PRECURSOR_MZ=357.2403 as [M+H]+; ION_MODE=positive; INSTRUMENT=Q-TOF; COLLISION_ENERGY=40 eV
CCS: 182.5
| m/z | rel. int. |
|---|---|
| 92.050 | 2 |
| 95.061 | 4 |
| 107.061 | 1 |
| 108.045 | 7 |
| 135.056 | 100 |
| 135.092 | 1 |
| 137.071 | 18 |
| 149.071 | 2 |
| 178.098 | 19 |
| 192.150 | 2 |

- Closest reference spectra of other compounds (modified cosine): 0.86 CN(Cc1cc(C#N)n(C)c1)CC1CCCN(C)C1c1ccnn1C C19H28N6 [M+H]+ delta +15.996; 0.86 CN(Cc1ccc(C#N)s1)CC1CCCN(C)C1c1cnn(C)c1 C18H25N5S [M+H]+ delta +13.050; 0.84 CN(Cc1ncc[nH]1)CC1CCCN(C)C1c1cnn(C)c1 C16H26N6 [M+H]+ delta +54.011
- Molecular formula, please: C19H28N6O
- Annotated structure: c1ccnc(N(C)CC2CCCN(C)C2c2cnn(C)c2)c1C(=O)NC
